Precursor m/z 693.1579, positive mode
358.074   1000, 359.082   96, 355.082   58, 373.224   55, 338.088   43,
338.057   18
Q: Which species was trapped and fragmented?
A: [2M+Na]+
Q: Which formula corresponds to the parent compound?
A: C16H17NO5S
Q: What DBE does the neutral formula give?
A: 9
Q: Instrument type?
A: Bruker timsTOF Pro 2
Q: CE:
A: 20 eV
Q: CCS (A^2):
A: 240.4
